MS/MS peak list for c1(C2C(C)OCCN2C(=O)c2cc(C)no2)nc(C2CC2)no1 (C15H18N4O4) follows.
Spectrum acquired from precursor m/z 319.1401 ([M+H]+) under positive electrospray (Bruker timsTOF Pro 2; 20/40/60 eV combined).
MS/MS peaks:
82.029  0.241, 82.065  0.026, 84.044  0.039, 100.076  0.052, 110.024  0.573, 126.055  0.077, 181.098  0.042, 209.093  1.000, 319.140  0.087
